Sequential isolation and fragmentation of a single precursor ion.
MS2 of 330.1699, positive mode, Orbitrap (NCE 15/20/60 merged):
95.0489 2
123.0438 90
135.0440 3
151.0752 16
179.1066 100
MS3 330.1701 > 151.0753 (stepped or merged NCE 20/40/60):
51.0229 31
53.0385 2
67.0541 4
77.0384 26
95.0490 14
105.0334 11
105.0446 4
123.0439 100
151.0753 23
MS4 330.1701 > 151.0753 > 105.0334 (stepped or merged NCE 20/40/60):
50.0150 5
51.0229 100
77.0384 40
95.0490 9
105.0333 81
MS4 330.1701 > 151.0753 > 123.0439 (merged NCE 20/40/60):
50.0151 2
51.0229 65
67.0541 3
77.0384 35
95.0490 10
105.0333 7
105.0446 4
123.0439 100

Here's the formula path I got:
C19H24NO4+ -(C10H13NO2)-> C9H11O2+ -(C2H6O)-> C7H5O+
C19H24NO4+ -(C10H13NO2)-> C9H11O2+ -(C2H4)-> C7H7O2+
Adduct: [M+H]+
Formula: C19H23NO4
Smiles: CCOc1ccc(CNCc2ccc3c(c2)OCO3)cc1OCC
